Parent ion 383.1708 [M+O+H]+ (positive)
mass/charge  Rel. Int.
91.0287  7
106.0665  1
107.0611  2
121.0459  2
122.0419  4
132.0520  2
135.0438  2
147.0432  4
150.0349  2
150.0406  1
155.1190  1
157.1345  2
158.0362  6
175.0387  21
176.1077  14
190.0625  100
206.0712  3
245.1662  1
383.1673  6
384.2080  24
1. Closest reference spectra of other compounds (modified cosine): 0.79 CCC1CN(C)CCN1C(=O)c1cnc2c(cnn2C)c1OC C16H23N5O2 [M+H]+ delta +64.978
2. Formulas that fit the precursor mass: C20H22N4O3 (-1.6 ppm), C10H20F6N8 (-7.9 ppm), C11H18F4N10 (+9.3 ppm); 67 CHNOPSFCl formulas within 10 ppm
3. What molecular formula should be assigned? C20H22N4O3
4. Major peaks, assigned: 190.0625 C9H8N3O2+; 176.1077 C11H14NO+; 158.0362 C8H4N3O+; 147.0432 C9H7O2+
5. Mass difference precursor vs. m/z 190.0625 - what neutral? C11H15NO2
6. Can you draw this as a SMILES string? COc1ccc(C2CCCN2C(=O)c2cnc3c(cnn3C)c2OC)cc1
7. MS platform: Bruker timsTOF Pro 2
8. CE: 20/40/60 eV combined
9. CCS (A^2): 196.3
